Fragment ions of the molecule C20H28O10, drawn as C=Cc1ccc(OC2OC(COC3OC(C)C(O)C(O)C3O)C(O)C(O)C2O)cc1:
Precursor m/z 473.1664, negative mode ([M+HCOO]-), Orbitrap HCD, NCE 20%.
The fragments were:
tall: 307.1017, 163.0612 [C6H11O5-] | medium: 125.0245 [C6H5O3-], 119.0503 [C8H7O-], 103.0401 [C4H7O3-], 101.0245 [C4H5O3-], 89.0244 [C3H5O3-], 59.0138 [C2H3O2-]
